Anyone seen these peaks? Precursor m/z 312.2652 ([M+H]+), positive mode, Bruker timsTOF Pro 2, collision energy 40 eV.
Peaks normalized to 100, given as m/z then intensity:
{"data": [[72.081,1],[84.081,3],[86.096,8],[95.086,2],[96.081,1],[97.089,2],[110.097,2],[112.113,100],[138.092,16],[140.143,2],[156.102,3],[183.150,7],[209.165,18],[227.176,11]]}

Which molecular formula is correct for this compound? C17H33N3O2
Structure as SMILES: CC(C)(O)C1CCCN1C(=O)NCC(C)(C)N1CCCCC1
